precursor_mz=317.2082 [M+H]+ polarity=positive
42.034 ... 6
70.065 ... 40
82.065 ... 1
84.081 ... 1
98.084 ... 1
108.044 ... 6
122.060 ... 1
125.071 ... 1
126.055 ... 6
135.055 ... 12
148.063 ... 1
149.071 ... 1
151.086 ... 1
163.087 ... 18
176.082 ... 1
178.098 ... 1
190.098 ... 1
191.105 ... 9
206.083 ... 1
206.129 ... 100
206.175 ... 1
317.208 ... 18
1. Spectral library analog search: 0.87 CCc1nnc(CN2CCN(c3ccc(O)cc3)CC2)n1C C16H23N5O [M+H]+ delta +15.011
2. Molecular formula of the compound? C16H24N6O
3. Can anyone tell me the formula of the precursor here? C16H25N6O+
4. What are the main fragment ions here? 206.129 C11H16N3O+; 191.105 C10H13N3O+; 163.087 C9H11N2O+; 135.055 C7H7N2O+; 70.065 C4H8N+
5. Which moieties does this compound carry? methoxy, tertiary amine, pyridine, piperazine
6. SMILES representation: c1ncc(N2CCN(Cc3nnc(C)n3CC)CC2)cc1OC
7. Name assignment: 1-[(4-ethyl-5-methyl-4H-1,2,4-triazol-3-yl)methyl]-4-(5-methoxypyridin-3-yl)piperazine
8. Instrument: Orbitrap ID-X
9. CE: NCE 20/30/60 merged
